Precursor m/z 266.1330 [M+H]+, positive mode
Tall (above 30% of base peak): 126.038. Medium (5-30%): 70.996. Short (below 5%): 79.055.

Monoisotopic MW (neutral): 265.1249. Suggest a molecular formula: C13H19N3OS. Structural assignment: C(C)c1nc(CNC(=O)NC(C#C)C(C)C)cs1. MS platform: Bruker timsTOF Pro 2. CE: 40 eV. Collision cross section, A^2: 164.3.
